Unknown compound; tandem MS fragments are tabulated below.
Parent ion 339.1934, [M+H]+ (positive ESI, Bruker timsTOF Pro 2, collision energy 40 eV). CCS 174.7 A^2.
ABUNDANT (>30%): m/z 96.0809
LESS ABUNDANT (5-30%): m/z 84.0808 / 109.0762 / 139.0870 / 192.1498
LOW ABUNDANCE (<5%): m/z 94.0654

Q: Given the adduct [M+H]+, what is the neutral mass? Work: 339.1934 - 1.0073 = 338.1861 Da.
Formula: C18H22N6O, +1.8 ppm, RDBE 11 (one of 36 candidates at 10 ppm).
Consistent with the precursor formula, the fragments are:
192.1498 C11H18N3+, loss of C7H5N3O
109.0762 C6H9N2+, loss of C12H14N4O
96.0809 C6H10N+, loss of C12H13N5O
94.0654 C6H8N+, loss of C12H15N5O
84.0808 C5H10N+, loss of C13H13N5O
Q: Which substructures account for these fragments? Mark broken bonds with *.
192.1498 *CN1CCCC1Cn1nc(C)cc1C
109.0762 *Cn1nc(C)cc1C
96.0809 *CC1CCCN1C*
94.0654 *CC1CCCN1C*
Top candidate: 2-[5-({2-[(3,5-dimethyl-1H-pyrazol-1-yl)methyl]pyrrolidin-1-yl}methyl)-1,2,4-oxadiazol-3-yl]pyridine, C18H22N6O, SMILES Cc1cc(C)n(CC2CCCN2Cc2nc(-c3ccccn3)no2)n1
